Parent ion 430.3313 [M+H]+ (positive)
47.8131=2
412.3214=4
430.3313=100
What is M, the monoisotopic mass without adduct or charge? 429.3243. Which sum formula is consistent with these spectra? C27H43NO3. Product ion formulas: 412.3214 C27H42NO2+. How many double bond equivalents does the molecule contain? 7. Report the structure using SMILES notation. CC1CCC2N(C1)CC1C3CC4C(CC(=O)C5CC(O)CCC54C)C3CCC1C2(C)O. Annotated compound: Yubeinine. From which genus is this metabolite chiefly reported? Fritillaria. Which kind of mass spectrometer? Orbitrap ID-X. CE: NCE 20%.
